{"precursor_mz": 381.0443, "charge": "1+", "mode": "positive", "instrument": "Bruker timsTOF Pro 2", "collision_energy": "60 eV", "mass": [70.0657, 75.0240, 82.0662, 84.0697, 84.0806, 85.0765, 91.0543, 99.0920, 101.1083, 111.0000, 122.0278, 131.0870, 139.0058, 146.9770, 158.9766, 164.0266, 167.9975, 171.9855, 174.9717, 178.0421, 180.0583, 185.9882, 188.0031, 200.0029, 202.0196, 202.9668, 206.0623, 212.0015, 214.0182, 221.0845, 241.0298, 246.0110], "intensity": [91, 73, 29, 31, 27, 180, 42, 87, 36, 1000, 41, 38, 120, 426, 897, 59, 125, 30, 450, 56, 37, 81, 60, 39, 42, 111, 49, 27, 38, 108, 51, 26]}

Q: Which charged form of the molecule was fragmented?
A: [M+H]+
Q: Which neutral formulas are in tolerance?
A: C14H18Cl2N2O4S (+1.6 ppm), C13H21Cl2F2O2PS (+6.6 ppm), C11H22Cl2N2O4S2 (-7.3 ppm); 202 CHNOPSFCl formulas within 10 ppm
Q: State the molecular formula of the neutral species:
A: C14H18Cl2N2O4S
Q: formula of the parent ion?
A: C14H19Cl2N2O4S+
Q: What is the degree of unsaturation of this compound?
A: 6
Q: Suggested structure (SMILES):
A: CC1CN(C(C(=O)O)c2cccc(Cl)c2Cl)CCN1S(C)(=O)=O
